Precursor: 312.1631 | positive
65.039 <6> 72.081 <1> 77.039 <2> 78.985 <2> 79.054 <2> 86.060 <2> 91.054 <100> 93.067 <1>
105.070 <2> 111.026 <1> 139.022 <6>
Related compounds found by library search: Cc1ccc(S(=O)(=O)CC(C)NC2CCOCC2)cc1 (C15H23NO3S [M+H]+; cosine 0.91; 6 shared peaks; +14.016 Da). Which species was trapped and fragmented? [M+H]+. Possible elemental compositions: C16H25NO3S (+1.0 ppm), C14H27F2NS2 (+1.7 ppm), C17H18FN5 (+3.9 ppm), C9H22FN7O2S (+5.9 ppm), C15H28Cl2FN (-7.9 ppm); 25 CHNOPSFCl formulas within 10 ppm. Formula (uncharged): C16H25NO3S. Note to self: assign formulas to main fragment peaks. 139.022 C7H7OS+, 91.054 C7H7+, 65.039 C5H5+. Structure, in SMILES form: Cc1ccc(S(=O)(=O)CC(C)NC2COC(C)(C)C2)cc1. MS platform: Bruker timsTOF Pro 2. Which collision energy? 60 eV. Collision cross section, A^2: 173.9.
